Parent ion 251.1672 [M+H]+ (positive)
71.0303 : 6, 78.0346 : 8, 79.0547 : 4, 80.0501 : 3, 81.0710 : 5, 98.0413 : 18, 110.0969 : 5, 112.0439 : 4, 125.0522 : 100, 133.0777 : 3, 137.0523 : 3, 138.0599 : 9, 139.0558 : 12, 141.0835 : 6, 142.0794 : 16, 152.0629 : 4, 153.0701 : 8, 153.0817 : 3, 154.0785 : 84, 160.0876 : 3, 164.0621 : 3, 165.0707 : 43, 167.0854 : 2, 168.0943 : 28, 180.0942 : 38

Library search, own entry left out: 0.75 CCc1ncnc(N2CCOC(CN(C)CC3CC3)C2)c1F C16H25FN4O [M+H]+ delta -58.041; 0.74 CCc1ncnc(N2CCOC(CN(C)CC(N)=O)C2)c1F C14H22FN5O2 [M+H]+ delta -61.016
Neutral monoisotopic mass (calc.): 250.1594
Formula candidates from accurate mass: C12H26O3S (-1.4 ppm), C13H19FN4 (+2.2 ppm), C10H20F2N4O (-2.4 ppm), C12H24ClFN2 (-5.1 ppm), C8H22N6OS (+9.4 ppm); 6 CHNOPSFCl formulas within 10 ppm
Which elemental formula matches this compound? C13H19FN4
Fragmentation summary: 180.0942 C9H11FN3+; 154.0785 C7H9FN3+; 125.0522 C6H6FN2+
Give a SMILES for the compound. CCc1ncnc(N2CC(NC3CCC3)C2)c1F
Instrument: Bruker timsTOF Pro 2
CE: 40 eV
CCS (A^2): 161.3
